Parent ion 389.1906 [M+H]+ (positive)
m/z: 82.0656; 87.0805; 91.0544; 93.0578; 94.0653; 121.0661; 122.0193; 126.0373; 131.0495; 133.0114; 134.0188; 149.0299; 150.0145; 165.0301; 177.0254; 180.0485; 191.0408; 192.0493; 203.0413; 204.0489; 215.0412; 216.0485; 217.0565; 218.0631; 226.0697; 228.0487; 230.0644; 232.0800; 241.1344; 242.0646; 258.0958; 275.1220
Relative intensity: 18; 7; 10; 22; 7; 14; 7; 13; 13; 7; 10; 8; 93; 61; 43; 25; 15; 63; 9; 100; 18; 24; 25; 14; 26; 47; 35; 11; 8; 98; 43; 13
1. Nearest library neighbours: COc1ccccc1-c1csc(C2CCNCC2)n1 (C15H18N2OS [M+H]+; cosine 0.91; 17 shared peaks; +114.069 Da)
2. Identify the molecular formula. C21H28N2O3S
3. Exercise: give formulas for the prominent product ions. 242.0646 C14H12NOS+, 204.0489 C11H10NOS+, 192.0493 C10H10NOS+
4. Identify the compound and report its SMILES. CCCC(C)(O)C(=O)N1CCC(c2nc(-c3ccccc3OC)cs2)CC1
5. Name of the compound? 2-hydroxy-1-{4-[4-(2-methoxyphenyl)-1,3-thiazol-2-yl]piperidin-1-yl}-2-methylpentan-1-one
6. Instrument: Bruker timsTOF Pro 2
7. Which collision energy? 60 eV
